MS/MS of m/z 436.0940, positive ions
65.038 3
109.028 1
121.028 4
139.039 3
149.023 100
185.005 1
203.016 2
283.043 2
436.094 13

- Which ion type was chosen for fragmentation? [M+H]+
- Neutral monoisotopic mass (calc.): 435.0864
- Formula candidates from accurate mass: C20H16F3N3O3S (+0.6 ppm), C15H20ClFN5O5P (-1.7 ppm), C17H17F4N3O4S (-2.0 ppm), C12H21ClF2N5O6P (-4.3 ppm); 135 CHNOPSFCl formulas within 5 ppm
- Molecular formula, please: C20H16F3N3O3S
- Any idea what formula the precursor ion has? C20H17F3N3O3S+
- Which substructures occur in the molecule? amide; benzene ring; piperazine; thiazole; trifluoromethyl
- Putative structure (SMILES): O=C(c1ccc2c(c1)OCO2)N1CCN(c2nc3c(C(F)(F)F)cccc3s2)CC1
- Instrument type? Orbitrap ID-X
- Collision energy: stepped or merged NCE 20/30/60
